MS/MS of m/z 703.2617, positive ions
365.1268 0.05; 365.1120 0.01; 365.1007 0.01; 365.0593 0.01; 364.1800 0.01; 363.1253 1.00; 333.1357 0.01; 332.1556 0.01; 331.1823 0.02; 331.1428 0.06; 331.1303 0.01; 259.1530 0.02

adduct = [2M+Na]+
formula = C18H20N4OS
fragments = 363.1253 C18H20N4NaOS+
smiles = Cc1nc2ccc(C(=O)NCc3nc4c(s3)CCCC4)cc2n1C
instrument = Bruker timsTOF Pro 2
collision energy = 60 eV
ccs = 257.9
